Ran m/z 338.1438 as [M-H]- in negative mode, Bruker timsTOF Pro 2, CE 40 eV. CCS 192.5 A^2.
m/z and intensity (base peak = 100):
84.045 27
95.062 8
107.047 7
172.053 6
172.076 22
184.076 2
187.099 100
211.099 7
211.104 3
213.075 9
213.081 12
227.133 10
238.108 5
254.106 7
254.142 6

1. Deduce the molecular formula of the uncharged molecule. C15H19F2N5O2
2. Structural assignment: Cc1cc(C)n(-c2ccc(NC(=O)N(CCO)CC(F)F)cn2)n1
